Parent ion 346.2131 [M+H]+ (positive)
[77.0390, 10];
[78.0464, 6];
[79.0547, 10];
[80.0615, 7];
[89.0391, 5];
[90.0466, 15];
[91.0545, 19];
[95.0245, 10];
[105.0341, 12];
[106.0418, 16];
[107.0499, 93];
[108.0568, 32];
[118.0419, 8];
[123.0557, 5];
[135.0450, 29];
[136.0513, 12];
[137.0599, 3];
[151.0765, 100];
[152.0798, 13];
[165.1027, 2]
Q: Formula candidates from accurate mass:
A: C11H29ClFN7O2 (+0.9 ppm), C19H27N3O3 (+1.7 ppm), C13H29F2N3O5 (-4.9 ppm); 27 CHNOPSFCl formulas within 10 ppm
Q: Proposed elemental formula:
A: C19H27N3O3
Q: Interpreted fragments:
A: 151.0765 C9H11O2+; 135.0450 C8H7O2+; 107.0499 C7H7O+; 91.0545 C7H7+; 90.0466 C7H6+
Q: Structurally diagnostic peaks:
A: 107.0499 = hydroxybenzyl, 91.0545 = benzyl/tropylium, 77.0390 = phenyl
Q: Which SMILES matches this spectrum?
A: CCn1nccc1C1OCCC1CNCc1ccc(OC)c(OC)c1
Q: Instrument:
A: Bruker timsTOF Pro 2
Q: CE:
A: 60 eV
Q: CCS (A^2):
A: 185.7
